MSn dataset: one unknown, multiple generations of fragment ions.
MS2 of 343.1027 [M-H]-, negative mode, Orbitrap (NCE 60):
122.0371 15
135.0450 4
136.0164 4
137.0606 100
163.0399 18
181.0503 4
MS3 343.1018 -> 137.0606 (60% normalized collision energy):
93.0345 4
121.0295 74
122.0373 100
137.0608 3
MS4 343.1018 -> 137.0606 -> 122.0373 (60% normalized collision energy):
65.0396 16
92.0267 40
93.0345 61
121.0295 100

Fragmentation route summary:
C15H19O9- -(C7H10O7)-> C8H9O2- -(CH3)-> C7H6O2-
1. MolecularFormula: C15H20O9
2. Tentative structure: O=C(O)CCc1cccc(O)c1OC1OC(CO)C(O)C(O)C1O
